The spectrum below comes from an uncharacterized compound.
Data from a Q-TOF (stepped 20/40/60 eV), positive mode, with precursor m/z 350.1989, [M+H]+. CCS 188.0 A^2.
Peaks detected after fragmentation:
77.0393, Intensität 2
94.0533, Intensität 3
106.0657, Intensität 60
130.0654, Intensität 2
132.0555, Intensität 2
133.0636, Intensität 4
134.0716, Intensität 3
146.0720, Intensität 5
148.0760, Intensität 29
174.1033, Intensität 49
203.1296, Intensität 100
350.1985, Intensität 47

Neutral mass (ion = [M+H]+): 350.1989 - 1.0073 = 349.1916 Da.
Mass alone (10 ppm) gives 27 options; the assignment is C20H23N5O, error +3.9 ppm, RDBE 12.
How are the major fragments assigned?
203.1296 C11H15N4+, loss of C9H9NO
174.1033 C10H12N3+, loss of C10H12N2O
148.0760 C9H10NO+, loss of C11H14N4
146.0720 C8H8N3+, loss of C12H16N2O
134.0716 C7H8N3+, loss of C13H16N2O
133.0636 C9H9O+, loss of C11H15N5
106.0657 C7H8N+, loss of C13H16N4O
The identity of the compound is CC(=O)Nc1ccccc1CN1CCCC(c2nnc3ccccn23)C1, formula C20H23N5O.
